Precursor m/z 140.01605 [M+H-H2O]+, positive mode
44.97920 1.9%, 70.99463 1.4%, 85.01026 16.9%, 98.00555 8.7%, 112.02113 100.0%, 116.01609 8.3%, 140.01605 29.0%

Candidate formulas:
C6H7NO2S (-2.6 ppm), C4HF2N5 (-4.2 ppm), C3H5F2NO4 (+4.3 ppm)
Formula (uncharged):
C6H7NO2S
What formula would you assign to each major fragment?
112.02113 C5H6NS+; 98.00555 C4H4NS+
Q: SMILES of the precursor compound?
O=C(O)CCc1cscn1
MS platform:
Orbitrap ID-X
Energy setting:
30% (normalized)
